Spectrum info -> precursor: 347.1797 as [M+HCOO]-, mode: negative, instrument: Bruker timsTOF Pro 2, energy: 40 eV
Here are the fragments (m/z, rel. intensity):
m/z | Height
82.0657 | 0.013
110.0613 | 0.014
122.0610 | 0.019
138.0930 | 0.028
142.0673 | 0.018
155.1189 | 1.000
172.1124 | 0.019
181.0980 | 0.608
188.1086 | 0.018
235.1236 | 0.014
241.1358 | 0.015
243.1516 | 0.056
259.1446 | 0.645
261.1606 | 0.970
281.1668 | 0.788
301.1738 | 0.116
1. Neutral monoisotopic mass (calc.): 302.1806
2. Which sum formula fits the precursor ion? C16H25F2N2O4-
3. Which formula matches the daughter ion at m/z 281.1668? C15H22FN2O2-
4. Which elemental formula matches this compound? C15H24F2N2O2
5. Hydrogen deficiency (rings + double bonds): 4
6. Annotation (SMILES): C(=O)(NCC)C1(NC(=O)C2CCC(F)(F)CC2)CCCC1
7. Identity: N-[1-(ethylcarbamoyl)cyclopentyl]-4,4-difluorocyclohexane-1-carboxamide
